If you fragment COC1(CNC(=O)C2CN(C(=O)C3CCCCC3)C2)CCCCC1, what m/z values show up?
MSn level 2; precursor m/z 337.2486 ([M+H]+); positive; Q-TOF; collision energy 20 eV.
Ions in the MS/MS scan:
166.1230 17 C10H16NO+
178.1229 5 C11H16NO+
195.1496 17 C11H19N2O+
211.1445 6 C11H19N2O2+
305.2229 100 C18H29N2O2+
337.2488 5 C19H33N2O3+
Collision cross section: 195.2
